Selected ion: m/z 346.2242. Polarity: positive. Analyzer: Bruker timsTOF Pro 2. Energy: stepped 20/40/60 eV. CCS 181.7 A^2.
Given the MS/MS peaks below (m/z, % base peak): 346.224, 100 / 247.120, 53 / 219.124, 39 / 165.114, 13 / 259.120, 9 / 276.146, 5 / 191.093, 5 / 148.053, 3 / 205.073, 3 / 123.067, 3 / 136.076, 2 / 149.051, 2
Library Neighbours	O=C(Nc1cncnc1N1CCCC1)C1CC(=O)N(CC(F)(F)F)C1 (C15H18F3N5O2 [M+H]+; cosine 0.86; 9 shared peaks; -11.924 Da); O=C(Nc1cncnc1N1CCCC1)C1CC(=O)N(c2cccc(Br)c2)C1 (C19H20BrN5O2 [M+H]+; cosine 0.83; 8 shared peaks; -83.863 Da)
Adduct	[M+H]+
Formula	C18H27N5O2
Fragments	276.146 C13H18N5O2+; 259.120 C13H15N4O2+; 247.120 C12H15N4O2+; 219.124 C11H15N4O+; 165.114 C8H13N4+
Groups	amide; lactam; pyrrolidine; pyrimidine
Smiles	CCC(CC)N1CC(C(=O)Nc2cncnc2N2CCCC2)CC1=O
